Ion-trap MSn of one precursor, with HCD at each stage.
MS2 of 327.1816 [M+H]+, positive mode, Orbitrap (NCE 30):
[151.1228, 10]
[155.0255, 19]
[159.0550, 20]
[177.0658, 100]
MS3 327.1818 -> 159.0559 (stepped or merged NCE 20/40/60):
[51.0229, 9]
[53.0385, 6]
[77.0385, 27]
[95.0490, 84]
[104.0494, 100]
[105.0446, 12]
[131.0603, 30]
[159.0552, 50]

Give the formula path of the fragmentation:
C18H23N4O2+ -(C9H16N2O)-> C9H7N2O+
- Top-ranked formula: C18H22N4O2
- SMILES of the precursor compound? C1C(C(=O)NC2CC2)CCCN1C(=O)c1cc(C)cc2cn[nH]c12
